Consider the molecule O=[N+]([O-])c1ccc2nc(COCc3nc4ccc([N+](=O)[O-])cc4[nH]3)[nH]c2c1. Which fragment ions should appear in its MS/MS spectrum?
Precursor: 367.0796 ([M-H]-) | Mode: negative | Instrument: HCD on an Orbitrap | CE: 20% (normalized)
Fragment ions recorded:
<peaks>
1) [176.046 8]
2) [190.025 14]
3) [192.041 22]
4) [367.078 100]
</peaks>
